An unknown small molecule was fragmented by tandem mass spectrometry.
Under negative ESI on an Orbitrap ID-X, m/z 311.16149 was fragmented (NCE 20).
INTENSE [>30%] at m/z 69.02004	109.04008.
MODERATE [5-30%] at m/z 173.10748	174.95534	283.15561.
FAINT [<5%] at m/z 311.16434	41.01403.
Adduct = [M-H]-
Neutral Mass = 312.1699
Precursor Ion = C16H19N6O-
Formula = C16H20N6O
Smiles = CC(C)n1ccc2c(NC(=O)CCCn3cnnn3)cccc21
